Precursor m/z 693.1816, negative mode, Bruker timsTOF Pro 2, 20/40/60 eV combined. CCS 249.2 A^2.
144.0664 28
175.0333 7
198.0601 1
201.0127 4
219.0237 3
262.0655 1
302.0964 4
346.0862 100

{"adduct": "[2M-H]-", "formula": "C16H17N3O4S", "fragments": "201.0127 C10H5N2OS-; 175.0333 C9H7N2S-; 144.0664 C6H10NO3-", "groups": "carboxylic acid; amide; pyridine; morpholine; thiazole", "smiles": "O=C(O)CC1CN(C(=O)Cc2csc(-c3cccnc3)n2)CCO1", "name": "2-(4-{2-[2-(pyridin-3-yl)-1,3-thiazol-4-yl]acetyl}morpholin-2-yl)acetic acid"}
